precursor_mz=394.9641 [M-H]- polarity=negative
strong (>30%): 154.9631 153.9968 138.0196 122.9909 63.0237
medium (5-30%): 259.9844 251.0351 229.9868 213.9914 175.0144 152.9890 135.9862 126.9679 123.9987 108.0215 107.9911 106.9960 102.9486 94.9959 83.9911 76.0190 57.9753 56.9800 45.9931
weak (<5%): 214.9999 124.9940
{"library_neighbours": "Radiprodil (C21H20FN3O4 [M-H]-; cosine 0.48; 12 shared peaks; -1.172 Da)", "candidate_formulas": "C8H6F5N4O5PS (-0.7 ppm), C14H8N2O8S2 (-2.1 ppm), C14H2F6O7 (+2.3 ppm), C19H6Cl2N2O4 (+2.3 ppm), C15H10Cl2F3O3P (+4.3 ppm); 100 CHNOPSFCl formulas within 5 ppm", "formula": "C14H8N2O8S2", "smiles": "O=C(O)c1cc(SSc2ccc([N+](=O)[O-])c(C(=O)O)c2)ccc1[N+](=O)[O-]", "instrument": "Orbitrap ID-X", "collision_energy": "NCE 60%"}
